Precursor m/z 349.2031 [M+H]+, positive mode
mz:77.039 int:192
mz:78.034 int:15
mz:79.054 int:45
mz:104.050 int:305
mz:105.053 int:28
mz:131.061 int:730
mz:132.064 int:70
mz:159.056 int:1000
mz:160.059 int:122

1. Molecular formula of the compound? C21H24N4O
2. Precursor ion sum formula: C21H25N4O+
3. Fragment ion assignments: 159.056 C9H7N2O+, 131.061 C8H7N2+, 104.050 C7H6N+
4. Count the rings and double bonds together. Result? 12
5. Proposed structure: Cc1ccn2cc(C(=O)N3CCC(Nc4ccccc4C)CC3)nc2c1
6. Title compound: 1-{7-methylimidazo[1,2-a]pyridine-2-carbonyl}-N-(2-methylphenyl)piperidin-4-amine
7. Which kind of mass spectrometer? Bruker timsTOF Pro 2
8. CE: 60 eV
9. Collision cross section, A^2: 190.6
